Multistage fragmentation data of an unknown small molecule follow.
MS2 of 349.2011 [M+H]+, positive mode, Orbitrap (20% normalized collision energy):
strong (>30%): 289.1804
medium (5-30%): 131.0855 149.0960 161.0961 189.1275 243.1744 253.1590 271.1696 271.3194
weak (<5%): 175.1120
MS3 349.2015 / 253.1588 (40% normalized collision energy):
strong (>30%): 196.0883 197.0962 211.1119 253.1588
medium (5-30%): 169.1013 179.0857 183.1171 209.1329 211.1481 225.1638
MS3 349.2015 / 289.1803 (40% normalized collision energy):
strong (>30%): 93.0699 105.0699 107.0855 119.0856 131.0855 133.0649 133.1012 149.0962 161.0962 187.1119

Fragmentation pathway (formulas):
C20H29O5+, minus C2H8O4 gives C18H21O+
C20H29O5+, minus C2H4O2 gives C18H25O3+
- Elemental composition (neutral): C20H28O5
- What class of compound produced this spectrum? Eicosanoids
- Inferred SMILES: CCC=CCC1C(=O)C=CC1(CCCCC1CCC(=O)O1)OC(C)=O
